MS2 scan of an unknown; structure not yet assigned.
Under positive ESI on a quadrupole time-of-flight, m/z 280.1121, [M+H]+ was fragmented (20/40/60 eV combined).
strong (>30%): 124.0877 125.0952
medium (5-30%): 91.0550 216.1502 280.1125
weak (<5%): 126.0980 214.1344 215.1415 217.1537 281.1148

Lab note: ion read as [M+H]+, so M = 280.1121 - 1.0073 = 279.1048 Da.
10 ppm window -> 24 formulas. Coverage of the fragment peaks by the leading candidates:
C11H11F2N7 +1.5 ppm, 84%
C13H17N3O2S +2.4 ppm, 91%
C6H17F3N5O2P -8.5 ppm, 89%
Of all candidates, C13H17N3O2S explains the product ions best (+2.4 ppm, RDBE 7).
Reading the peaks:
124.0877 C6H10N3+, loss of C7H8O2S
91.0550 C7H7+, loss of C6H11N3O2S; benzyl/tropylium
Record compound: 3-ethyl-4-methyl-5-(phenylmethanesulfonylmethyl)-4H-1,2,4-triazole [C13H17N3O2S] CCc1nnc(CS(=O)(=O)Cc2ccccc2)n1C
